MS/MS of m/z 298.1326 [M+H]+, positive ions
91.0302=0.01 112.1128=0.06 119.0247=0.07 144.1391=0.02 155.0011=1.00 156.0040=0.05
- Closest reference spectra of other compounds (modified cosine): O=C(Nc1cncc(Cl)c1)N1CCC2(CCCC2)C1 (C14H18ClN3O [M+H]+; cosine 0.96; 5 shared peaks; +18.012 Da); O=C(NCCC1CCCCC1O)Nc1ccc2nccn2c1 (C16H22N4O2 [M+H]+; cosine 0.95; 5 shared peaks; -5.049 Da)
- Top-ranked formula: C14H20ClN3O2
- Hydrogen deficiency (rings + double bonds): 6
- Translate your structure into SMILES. COCC1(C)CCN(C(=O)Nc2cncc(Cl)c2)CC1
- MS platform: Bruker timsTOF Pro 2
- CE: 40 eV
- Collision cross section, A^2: 177.5
